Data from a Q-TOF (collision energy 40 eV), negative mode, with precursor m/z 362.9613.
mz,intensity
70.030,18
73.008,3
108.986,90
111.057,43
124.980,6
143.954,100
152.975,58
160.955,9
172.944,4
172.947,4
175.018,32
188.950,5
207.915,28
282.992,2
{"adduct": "[M-H]-", "formula": "C12H10Cl2N2O5S", "fragments": "207.915 C6H2Cl2O2S-; 175.018 C5H7N2O3S-; 152.975 C7H2ClO2-; 124.980 C6H2ClO-; 111.057 C5H7N2O-", "rdbe": "8", "smiles": "Cc1noc(C)c1NS(=O)(=O)c1cc(C(=O)O)cc(Cl)c1Cl", "name": "3,4-dichloro-5-[(3,5-dimethyl-1,2-oxazol-4-yl)sulfamoyl]benzoic acid"}
